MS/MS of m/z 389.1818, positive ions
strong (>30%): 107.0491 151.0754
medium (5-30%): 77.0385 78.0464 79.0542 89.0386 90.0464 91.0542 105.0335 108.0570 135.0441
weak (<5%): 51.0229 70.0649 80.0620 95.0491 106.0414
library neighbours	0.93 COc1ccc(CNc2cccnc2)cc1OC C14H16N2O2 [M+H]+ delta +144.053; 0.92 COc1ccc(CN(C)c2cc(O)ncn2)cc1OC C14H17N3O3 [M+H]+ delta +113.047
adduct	[M+H]+
neutral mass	388.1747
formula	C19H24N4O5
fragments	151.0754 C9H11O2+; 135.0441 C8H7O2+; 108.0570 C7H8O+; 107.0491 C7H7O+; 105.0335 C7H5O+; 79.0542 C6H7+; 78.0464 C6H6+; 77.0385 C6H5+
groups	methoxy; urea; benzene ring; pyrrolidine
smiles	COc1ccc(CNC(=O)N2CCC(Oc3nccnc3OC)C2)cc1OC
instrument	Orbitrap ID-X, MSn scans merged into one pseudo-MS2
collision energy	stepped or merged NCE 15/20/40/60
